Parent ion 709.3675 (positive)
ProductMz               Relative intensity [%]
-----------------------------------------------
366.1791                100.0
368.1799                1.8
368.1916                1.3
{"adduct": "[2M+Na]+", "formula": "C19H25N3O3", "fragments": "366.1791 C19H25N3NaO3+", "instrument": "Bruker timsTOF Pro 2", "collision_energy": "20 eV", "ccs": "272.5"}
